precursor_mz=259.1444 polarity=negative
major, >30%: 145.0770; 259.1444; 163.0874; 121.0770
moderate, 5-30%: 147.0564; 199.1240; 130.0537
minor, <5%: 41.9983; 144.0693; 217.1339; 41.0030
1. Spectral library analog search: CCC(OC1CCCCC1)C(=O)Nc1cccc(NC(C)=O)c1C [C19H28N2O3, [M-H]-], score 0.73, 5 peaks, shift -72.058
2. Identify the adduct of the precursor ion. [M-H]-
3. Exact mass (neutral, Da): 260.1525
4. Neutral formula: C15H20N2O2
5. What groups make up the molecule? amide, benzene ring
6. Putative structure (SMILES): CC(=O)Nc1cccc(NC(=O)C2CC2(C)C)c1C
7. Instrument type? Orbitrap ID-X, MSn scans merged into one pseudo-MS2
8. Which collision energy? merged NCE 20/40/45/60
